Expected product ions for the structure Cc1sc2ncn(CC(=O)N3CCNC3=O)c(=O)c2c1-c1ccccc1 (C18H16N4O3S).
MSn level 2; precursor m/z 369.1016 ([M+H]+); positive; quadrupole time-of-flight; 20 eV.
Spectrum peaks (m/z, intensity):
BIG PEAKS (above 30% of base peak) at m/z 283.0543 369.1027.
MID-SIZE PEAKS (5-30%) at m/z 127.0504 243.0589 255.0593 285.0525.
SMALL PEAKS (below 5%) at m/z 273.1059.
